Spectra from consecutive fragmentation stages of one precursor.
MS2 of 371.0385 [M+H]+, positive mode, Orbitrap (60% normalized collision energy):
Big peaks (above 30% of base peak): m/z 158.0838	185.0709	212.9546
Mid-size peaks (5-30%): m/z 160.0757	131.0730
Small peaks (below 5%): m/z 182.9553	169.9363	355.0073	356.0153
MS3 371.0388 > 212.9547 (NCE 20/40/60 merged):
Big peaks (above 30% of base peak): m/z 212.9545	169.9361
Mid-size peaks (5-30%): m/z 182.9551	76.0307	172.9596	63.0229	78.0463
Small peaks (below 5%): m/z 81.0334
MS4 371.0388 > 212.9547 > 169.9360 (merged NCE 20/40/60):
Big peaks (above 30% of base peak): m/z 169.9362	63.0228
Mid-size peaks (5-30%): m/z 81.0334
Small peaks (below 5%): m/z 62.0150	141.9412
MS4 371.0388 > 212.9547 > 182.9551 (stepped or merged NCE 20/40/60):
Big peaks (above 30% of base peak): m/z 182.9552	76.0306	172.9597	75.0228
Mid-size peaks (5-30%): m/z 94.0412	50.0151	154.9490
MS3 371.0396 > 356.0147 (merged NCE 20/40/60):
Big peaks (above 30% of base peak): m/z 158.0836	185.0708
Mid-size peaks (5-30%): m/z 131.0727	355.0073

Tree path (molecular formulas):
C18H16BrN2O2+ -(C10H10N2)-> C8H6BrO2+ -(C2H3O)-> C6H3BrO+
C18H16BrN2O2+ -(CH3)-> C17H13BrN2O2+
Chemical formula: C18H15BrN2O2. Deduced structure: c1cc(NC(=O)c2cc(Br)ccc2OC)c2ccc(C)nc2c1.
